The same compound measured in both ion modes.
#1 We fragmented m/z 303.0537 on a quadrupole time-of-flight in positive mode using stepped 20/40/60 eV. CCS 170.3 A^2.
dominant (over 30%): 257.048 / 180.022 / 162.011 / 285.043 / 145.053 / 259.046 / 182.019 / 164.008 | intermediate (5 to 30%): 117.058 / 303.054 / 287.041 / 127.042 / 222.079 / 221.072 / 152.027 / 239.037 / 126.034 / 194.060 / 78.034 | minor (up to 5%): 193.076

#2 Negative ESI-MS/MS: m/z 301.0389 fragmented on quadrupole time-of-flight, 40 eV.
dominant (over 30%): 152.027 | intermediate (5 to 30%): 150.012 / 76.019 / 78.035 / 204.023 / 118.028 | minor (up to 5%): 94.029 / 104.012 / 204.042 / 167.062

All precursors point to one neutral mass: 302.0464 from 303.0537 as [M+H]+; 302.0462 from 301.0389 as [M-H]-.
Formula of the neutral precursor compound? C15H11ClN2O3
Formula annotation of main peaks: from the [M-H]- precursor, 152.027 C8H7ClN-; 150.012 C8H5ClN-; 94.029 C5H4NO-; 78.035 C5H4N-; 76.019 C5H2N-
Output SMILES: O=C(O)c1ccc(C(=O)N2CCc3ccc(Cl)cc32)cn1
What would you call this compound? 5-(6-chloro-2,3-dihydro-1H-indole-1-carbonyl)pyridine-2-carboxylic acid
